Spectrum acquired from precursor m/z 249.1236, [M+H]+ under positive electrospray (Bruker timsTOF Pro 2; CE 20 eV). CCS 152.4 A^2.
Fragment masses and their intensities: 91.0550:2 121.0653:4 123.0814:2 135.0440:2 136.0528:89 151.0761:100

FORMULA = C13H16N2O3
SMILES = COc1cccc(CNc2cc(C)on2)c1OC
